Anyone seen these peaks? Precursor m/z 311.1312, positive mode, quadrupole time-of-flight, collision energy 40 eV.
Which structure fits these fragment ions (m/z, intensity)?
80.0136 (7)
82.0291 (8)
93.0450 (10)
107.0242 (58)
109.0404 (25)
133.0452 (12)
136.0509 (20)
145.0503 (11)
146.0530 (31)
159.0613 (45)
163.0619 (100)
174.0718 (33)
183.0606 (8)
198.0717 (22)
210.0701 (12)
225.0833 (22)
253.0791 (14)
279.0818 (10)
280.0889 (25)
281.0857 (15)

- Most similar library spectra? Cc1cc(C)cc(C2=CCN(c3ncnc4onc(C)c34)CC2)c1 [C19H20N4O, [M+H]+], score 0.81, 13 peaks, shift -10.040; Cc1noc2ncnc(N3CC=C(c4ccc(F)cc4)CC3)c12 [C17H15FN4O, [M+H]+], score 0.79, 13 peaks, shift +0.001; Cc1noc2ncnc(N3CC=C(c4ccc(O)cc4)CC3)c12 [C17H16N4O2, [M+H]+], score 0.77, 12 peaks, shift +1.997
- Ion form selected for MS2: [M+H]+
- Exact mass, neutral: 310.1230
- Possible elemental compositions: C14H16F2N4O2 (-0.7 ppm), C17H15FN4O (+3.0 ppm), C10H23N4O3PS (+3.5 ppm), C13H21ClF2N2O2 (-6.6 ppm), C14H21F3O2S (+8.0 ppm); 38 CHNOPSFCl formulas within 10 ppm
- Formula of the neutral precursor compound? C17H15FN4O
- Fragment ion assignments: 174.0718 C11H9FN+; 163.0619 C7H7N4O+; 159.0613 C11H8F+
- Structure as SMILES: Cc1noc2ncnc(N3CC=C(c4ccccc4F)CC3)c12
- Name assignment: 4-(2-fluorophenyl)-1-{3-methyl-[1,2]oxazolo[5,4-d]pyrimidin-4-yl}-1,2,3,6-tetrahydropyridine
